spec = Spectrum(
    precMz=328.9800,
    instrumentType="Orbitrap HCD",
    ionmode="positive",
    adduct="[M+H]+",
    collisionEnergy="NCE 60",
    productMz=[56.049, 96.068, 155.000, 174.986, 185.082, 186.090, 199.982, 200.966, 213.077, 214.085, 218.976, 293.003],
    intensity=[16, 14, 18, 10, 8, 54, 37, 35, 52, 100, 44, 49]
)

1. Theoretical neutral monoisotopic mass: 327.9727
2. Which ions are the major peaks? 214.085 C11H10N4O+; 213.077 C11H9N4O+; 186.090 C10H10N4+
3. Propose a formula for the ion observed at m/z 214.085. C11H10N4O+
4. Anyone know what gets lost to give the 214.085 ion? BrClH
5. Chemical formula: C11H10BrClN4O
6. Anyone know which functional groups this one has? amide; pyridine; pyrazole; aryl chloride; aryl bromide
7. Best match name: 4-bromo-N-(2-chloro-3-pyridinyl)-1,5-dimethyl-1H-pyrazole-3-carboxamide
8. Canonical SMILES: Cc1c(Br)c(C(=O)Nc2cccnc2Cl)nn1C
